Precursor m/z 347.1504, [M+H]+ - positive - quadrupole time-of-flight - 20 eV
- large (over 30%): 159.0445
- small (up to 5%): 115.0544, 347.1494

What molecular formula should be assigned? C20H18N4O2
functional_groups: amide, nitrile, benzene ring, pyridine, piperazine
Output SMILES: N#Cc1ccnc(N2CCN(C(=O)C3=Cc4ccccc4OC3)CC2)c1
Annotated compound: 2-[4-(2H-chromene-3-carbonyl)piperazin-1-yl]pyridine-4-carbonitrile
